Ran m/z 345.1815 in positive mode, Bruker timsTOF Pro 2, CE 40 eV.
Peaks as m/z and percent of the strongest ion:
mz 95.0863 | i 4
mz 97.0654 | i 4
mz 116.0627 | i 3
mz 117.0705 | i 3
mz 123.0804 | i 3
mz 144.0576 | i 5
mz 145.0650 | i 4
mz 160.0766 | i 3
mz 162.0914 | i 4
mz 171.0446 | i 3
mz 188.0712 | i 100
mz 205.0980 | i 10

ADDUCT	[M+H]+
CANDIDATE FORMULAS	C19H24N2O4 (+1.8 ppm), C19H25ClN4 (-7.4 ppm), C16H25F5O2 (-9.4 ppm); 52 CHNOPSFCl formulas within 10 ppm
FORMULA	C19H24N2O4
FRAGMENTS	205.0980 C11H13N2O2+, 188.0712 C11H10NO2+, 162.0914 C10H12NO+, 144.0576 C10H8O+, 97.0654 C6H9O+
SMILES	c1cc(C(=O)NC2CCOC23CCOCC3)cc2c1NC(=O)CCC2
